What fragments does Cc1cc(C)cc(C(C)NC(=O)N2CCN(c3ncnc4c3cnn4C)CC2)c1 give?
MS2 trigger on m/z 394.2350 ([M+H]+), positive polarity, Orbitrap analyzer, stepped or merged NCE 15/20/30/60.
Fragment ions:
133.1010=1.00 "C10H13+"
262.1410=0.63 "C11H16N7O+"
176.0931=0.39 "C8H10N5+"
219.1353=0.36 "C10H15N6+"
167.1543=0.20
105.0695=0.19 "C8H9+"
394.2343=0.14 "C21H28N7O+"
131.0853=0.12 "C10H11+"
70.0648=0.10 "C4H8N+"
202.1087=0.09 "C10H12N5+"
245.1146=0.07 "C11H13N6O+"
91.0539=0.05 "C7H7+"
